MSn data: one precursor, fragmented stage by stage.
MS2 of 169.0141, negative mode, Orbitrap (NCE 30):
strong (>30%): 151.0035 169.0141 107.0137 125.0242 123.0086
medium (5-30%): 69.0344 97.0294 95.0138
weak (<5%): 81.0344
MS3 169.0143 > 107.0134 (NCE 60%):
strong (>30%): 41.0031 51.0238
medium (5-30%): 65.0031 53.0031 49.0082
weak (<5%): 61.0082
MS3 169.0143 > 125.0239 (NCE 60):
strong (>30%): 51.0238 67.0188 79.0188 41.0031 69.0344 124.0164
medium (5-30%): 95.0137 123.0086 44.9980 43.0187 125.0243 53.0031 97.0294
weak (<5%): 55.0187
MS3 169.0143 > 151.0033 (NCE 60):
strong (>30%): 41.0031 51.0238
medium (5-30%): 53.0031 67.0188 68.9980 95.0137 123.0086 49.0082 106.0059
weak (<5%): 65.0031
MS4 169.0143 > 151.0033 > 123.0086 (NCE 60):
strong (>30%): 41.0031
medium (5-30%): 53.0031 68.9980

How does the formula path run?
C7H5O5- -(CH2O3)-> C6H3O2-
C7H5O5- -(CO2)-> C6H5O3-
C7H5O5- -(H2O)-> C7H3O4- -(CO)-> C6H3O3-
adduct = [M-H]-
formula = C7H6O5
name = 2,3,4-TRIHYDROXYBENZOIC ACID
smiles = O=C(O)c1ccc(O)c(O)c1O
